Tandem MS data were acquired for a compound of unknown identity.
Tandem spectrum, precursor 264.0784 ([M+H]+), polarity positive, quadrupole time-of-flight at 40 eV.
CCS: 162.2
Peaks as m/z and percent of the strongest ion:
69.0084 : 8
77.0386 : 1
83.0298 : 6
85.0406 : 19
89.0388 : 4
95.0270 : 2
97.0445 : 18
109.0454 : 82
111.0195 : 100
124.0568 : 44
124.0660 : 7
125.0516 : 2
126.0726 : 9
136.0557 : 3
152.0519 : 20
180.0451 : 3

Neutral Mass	263.0706
Precursor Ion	C12H11FN3O3+
Fragments	152.0519 C8H7FNO+; 124.0568 C7H7FN+; 109.0454 C7H6F+; 97.0445 C6H6F+; 85.0406 C3H5N2O+
Diagnostic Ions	109.0454 = fluorobenzyl
Formula	C12H10FN3O3
Rdbe	9
Groups	amide, benzene ring, aryl fluoride
Smiles	Cc1cc(F)cc(NC(=O)C(=O)Nc2ccon2)c1
